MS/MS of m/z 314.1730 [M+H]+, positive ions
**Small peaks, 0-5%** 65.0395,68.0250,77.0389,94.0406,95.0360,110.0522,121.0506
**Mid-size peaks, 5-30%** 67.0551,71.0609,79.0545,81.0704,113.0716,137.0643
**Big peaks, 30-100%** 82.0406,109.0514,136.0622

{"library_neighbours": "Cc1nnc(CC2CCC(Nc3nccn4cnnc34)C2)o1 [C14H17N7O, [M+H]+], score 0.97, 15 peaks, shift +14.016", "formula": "C15H19N7O", "fragments": "136.0622 C5H6N5+; 113.0716 C5H9N2O+; 71.0609 C3H7N2+", "smiles": "CCc1nnc(CC2CCC(Nc3nccn4cnnc34)C2)o1", "instrument": "Bruker timsTOF Pro 2", "collision_energy": "60 eV", "ccs": "171.1"}
